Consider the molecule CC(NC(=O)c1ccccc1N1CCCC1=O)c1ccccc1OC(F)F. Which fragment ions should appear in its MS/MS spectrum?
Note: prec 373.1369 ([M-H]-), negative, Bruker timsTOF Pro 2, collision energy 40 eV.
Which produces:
119.0532 (5), 146.0423 (5), 174.0031 (3), 185.0719 (100, C11H9N2O-), 203.0829 (73, C11H11N2O2-), 324.1405 (4)
